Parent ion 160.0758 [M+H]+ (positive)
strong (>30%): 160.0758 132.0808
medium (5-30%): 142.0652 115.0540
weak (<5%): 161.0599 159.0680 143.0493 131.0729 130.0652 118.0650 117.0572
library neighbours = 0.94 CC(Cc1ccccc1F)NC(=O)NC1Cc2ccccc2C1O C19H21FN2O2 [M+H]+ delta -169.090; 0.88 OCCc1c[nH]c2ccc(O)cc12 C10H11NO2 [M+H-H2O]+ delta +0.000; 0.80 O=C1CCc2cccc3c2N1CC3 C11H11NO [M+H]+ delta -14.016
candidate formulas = C10H9NO (+0.7 ppm)
formula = C10H9NO
rdbe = 7
name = 3-(furan-2-yl)aniline
smiles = Nc1cccc(-c2ccco2)c1
instrument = Orbitrap ID-X
collision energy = NCE 20
